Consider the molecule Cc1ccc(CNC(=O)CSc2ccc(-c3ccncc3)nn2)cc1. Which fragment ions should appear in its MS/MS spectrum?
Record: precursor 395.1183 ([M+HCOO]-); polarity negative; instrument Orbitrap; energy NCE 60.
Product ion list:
m/z	44.9976	142.0654	168.0558	172.0509	173.0295	174.0374	188.0279	201.0356	202.0433
RelativeIntensity	999	181	310	23	250	222	78	53	59
label	-	-	-	-	-	-	C9H6N3S-	-	-
